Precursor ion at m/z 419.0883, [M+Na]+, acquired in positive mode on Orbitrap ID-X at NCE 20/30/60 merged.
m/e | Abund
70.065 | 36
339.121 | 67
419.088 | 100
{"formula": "C18H21O8P", "class": "Phenylpropanoids and polyketides / Stilbenes", "groups": "methoxy, phosphate, benzene ring", "name": "Fosbretabulin", "smiles": "C(=Cc1cc(OC)c(OC)c(OC)c1)c1ccc(OC)c(OP(=O)(O)O)c1"}
